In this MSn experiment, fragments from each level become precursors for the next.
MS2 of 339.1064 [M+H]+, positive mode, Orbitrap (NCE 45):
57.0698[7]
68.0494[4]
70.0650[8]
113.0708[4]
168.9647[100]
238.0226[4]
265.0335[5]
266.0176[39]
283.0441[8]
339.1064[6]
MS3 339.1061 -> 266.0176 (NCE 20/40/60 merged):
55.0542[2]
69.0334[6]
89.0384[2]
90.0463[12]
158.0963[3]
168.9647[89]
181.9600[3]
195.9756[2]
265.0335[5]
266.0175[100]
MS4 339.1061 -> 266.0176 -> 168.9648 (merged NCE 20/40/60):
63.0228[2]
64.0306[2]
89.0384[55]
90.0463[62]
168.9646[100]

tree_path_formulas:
C16H24BrN2O+ -(C4H11N)-> C12H13BrNO+ -(C5H7NO)-> C7H6Br+
1. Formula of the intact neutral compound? C16H23BrN2O
2. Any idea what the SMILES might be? CC(C)(C)NC(=O)C1CCN(Cc2ccccc2Br)C1
3. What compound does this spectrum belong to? 1-[(2-bromophenyl)methyl]-N-tert-butylpyrrolidine-3-carboxamide
